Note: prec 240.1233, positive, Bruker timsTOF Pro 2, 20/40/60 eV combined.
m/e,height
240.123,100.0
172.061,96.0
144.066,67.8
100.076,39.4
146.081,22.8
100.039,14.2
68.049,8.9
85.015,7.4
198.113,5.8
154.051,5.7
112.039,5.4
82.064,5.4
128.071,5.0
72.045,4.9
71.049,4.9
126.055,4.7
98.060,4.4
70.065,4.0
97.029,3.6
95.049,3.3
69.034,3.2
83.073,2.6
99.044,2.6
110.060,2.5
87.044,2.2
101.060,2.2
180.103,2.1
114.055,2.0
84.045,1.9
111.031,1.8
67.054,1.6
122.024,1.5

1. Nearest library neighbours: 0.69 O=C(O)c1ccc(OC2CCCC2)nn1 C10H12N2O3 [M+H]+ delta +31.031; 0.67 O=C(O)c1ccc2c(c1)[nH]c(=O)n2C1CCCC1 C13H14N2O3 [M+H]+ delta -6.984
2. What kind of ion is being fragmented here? [M+H-CH3OH]+
3. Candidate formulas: C13H21NO5 (+1.0 ppm), C8H22ClN5O3 (+4.1 ppm), C7H22N5O4P (+4.8 ppm), C14H22FNOS (+6.0 ppm), C11H20F3NO3 (+10.0 ppm); 12 CHNOPSFCl formulas within 10 ppm
4. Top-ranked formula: C13H21NO5
5. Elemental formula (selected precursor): C12H18NO4+
6. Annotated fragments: 172.061 C7H10NO4+, 144.066 C6H10NO3+, 100.076 C5H10NO+
7. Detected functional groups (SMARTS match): carboxylic acid, amide, methoxy, pyrrolidine
8. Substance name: 3-methoxy-1-[2-(1-methoxycyclobutyl)acetyl]pyrrolidine-3-carboxylic acid
9. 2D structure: COC1(CC(=O)N2CCC(OC)(C(=O)O)C2)CCC1
